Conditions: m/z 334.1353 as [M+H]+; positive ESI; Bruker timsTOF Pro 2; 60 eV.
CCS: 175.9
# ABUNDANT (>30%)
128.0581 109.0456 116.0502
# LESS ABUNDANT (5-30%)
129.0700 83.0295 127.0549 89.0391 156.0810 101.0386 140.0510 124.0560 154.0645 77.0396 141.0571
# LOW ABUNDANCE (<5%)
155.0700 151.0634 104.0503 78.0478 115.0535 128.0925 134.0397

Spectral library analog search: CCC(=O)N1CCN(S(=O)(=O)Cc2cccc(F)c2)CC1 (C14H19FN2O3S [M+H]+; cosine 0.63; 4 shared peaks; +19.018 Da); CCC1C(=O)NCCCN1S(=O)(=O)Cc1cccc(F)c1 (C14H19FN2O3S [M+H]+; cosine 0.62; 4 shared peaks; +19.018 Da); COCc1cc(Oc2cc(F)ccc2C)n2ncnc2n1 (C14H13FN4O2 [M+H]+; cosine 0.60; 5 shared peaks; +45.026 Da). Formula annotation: C20H16FN3O. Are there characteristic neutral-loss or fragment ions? 109.0456 = fluorobenzyl. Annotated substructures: nitrile, benzene ring, aryl fluoride. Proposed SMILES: N#Cc1cccc(C2(c3nc(Cc4cccc(F)c4)no3)CCC2)c1.
